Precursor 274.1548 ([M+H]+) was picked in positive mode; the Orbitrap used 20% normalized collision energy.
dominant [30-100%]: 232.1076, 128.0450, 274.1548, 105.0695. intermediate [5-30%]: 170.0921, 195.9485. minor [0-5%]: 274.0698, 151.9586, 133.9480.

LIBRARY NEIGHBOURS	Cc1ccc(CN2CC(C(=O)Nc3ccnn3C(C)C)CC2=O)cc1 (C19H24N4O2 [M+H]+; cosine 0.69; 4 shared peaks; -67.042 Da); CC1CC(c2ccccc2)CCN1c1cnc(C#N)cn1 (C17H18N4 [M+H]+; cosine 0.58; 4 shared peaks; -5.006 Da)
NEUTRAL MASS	273.1477
CANDIDATE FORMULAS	C15H19N3O2 (-0.7 ppm), C10H20ClN7 (+2.4 ppm), C10H22F3N3S (-4.1 ppm); 9 CHNOPSFCl formulas within 5 ppm
FORMULA	C15H19N3O2
GROUPS	benzene ring, pyrimidine
SMILES	CC(Nc1cc(=O)n(C(C)C)c(=O)[nH]1)c1ccccc1
NAME	Mavacamten
